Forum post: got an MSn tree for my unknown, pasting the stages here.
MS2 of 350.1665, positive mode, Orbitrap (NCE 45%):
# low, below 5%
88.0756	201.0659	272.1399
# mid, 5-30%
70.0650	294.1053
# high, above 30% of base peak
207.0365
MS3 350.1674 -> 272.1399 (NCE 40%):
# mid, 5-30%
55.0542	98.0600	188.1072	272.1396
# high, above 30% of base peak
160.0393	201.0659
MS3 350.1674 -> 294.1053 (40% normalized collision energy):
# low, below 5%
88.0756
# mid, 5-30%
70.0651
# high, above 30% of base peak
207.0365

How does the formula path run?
C18H22F2N3O2+ -(C4H8)-> C14H14F2N3O2+
ADDUCT: [M+H]+
FORMULA: C18H21F2N3O2
SMILES: O=C(c1cn(C(C)(C)C)nc1-c1ccc(F)cc1F)N1CC(C)(O)C1
